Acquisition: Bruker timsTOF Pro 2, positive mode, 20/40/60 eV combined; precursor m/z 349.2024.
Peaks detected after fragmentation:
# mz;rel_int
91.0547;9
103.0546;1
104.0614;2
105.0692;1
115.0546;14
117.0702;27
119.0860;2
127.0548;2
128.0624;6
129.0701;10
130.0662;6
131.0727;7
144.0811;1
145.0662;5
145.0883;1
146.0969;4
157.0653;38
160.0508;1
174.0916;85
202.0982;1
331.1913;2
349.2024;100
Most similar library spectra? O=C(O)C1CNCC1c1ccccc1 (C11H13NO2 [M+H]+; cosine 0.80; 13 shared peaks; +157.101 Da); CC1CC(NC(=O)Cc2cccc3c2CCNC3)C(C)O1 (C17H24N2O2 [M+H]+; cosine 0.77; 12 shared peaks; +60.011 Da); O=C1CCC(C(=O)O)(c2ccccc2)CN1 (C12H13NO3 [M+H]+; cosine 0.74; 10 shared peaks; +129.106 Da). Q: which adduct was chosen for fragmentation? [M+H]+. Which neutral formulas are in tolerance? C21H24N4O (+0.3 ppm), C13H28N6O3S (+2.2 ppm), C18H25FN4O2 (-3.0 ppm), C16H24F4N4 (+4.1 ppm), C18H30F2O2S (+4.8 ppm); 35 CHNOPSFCl formulas within 10 ppm. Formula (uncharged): C21H24N4O. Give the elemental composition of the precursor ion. C21H25N4O+. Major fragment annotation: 174.0916 C11H12NO+, 157.0653 C11H9O+, 131.0727 C9H9N+, 130.0662 C9H8N+, 129.0701 C10H9+, 117.0702 C9H9+, 115.0546 C9H7+, 91.0547 C7H7+. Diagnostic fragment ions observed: 91.0547 = benzyl/tropylium. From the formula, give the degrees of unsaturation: 12. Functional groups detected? amide; secondary amine; benzene ring; imidazole. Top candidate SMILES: CCCn1c(NC(=O)c2ccc3c(c2)CCNCC3)nc2ccccc21.
